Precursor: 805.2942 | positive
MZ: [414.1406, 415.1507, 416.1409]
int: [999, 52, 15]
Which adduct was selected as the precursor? [2M+Na]+. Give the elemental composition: C20H20F3N3O2. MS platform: Bruker timsTOF Pro 2. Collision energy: 60 eV. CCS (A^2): 264.3.
